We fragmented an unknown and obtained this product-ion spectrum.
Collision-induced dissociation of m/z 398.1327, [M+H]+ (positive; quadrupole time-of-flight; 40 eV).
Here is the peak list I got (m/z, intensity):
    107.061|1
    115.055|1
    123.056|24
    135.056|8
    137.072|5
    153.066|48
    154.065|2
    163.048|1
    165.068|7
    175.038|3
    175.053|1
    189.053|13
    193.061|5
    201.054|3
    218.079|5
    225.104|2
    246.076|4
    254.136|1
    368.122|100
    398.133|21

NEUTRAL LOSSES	CH2O (formaldehyde) to 368.122
FORMULA	C18H18F3N3O4
SMILES	O=C(Cn1cnc2c(c1=O)COCC2)NCCc1ccc(OC(F)(F)F)cc1
